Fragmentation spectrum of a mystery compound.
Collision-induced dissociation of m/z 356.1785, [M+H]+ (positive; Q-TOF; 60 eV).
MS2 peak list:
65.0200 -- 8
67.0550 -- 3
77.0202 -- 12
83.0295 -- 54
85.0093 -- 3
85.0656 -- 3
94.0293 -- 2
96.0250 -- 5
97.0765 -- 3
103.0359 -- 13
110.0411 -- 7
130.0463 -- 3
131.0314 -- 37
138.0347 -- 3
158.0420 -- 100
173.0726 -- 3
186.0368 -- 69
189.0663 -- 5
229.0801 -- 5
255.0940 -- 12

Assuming [M+H]+, what neutral mass results? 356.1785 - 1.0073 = 355.1712 Da.
10 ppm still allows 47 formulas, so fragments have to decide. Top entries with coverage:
C10H23F2N9OS -0.6 ppm, 99%
C17H23F2N3O3 +1.3 ppm, 100%
C14H24F3N3O4 -1.9 ppm, 92%
C13H22FN9S +2.6 ppm, 88%
C20H22FN3O2 +4.6 ppm, 85%
Rather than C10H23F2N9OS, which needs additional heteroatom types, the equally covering C17H23F2N3O3 is selected (+1.3 ppm, RDBE 7).
Which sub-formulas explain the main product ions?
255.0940 C12H13F2N2O2+, loss of C5H11NO
229.0801 C10H11F2N2O2+, loss of C7H13NO
189.0663 C10H9N2O2+, loss of C7H15F2NO
186.0368 C8H6F2NO2+, loss of C9H18N2O
158.0420 C7H6F2NO+, loss of C10H18N2O2
85.0656 C5H9O+, loss of C12H15F2N3O2
65.0200 C2H3F2+, loss of C15H21N3O3
Which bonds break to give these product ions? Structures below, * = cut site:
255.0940 *CCN(CC*)C(=O)c1ccnc(OCC(F)F)c1
186.0368 *C(=O)c1ccnc(OCC(F)F)c1
158.0420 *c1ccnc(OCC(F)F)c1
85.0656 *CC1CCCO1
Final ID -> O=C(c1ccnc(OCC(F)F)c1)N1CCN(CC2CCCO2)CC1 | C17H23F2N3O3
